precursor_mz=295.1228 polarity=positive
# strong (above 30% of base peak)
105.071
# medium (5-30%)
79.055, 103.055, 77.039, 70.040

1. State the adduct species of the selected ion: [M+H]+
2. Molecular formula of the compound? C13H18N4O2S
3. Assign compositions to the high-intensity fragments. 105.071 C8H9+, 103.055 C8H7+, 77.039 C6H5+, 70.040 C2H4N3+
4. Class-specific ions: 77.039 = phenyl
5. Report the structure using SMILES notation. Cc1ccc(S(=O)(=O)NC(C)Cn2cncn2)c(C)c1
6. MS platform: Bruker timsTOF Pro 2
7. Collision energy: 40 eV
8. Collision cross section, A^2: 166.3
